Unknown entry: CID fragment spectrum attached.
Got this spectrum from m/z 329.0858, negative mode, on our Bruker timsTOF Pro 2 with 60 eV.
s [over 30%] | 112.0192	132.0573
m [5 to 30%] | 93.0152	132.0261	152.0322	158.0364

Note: [M-H]- assumed; M = 329.0858 + 1.0073 = 330.0931 Da.
Formula: C16H12F2N4O2, +0.7 ppm, RDBE 12 (one of 79 candidates at 10 ppm).
Consistent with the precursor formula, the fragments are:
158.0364 C8H4N3O-, loss of C8H7F2NO
152.0322 C8H4F2N-, loss of C8H7N3O2
132.0573 C7H6N3-, loss of C9H5F2NO2
132.0261 C8H3FN-, loss of C8H8FN3O2
Here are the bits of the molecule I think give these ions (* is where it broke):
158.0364 *C(=O)Nc1nc2ccccc2[nH]1
132.0573 *Nc1nc2ccccc2[nH]1
The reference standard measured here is N-(1H-1,3-benzodiazol-2-yl)-2-[(3,5-difluorophenyl)formamido]acetamide, C16H12F2N4O2, O=C(CNC(=O)c1cc(F)cc(F)c1)Nc1nc2ccccc2[nH]1.
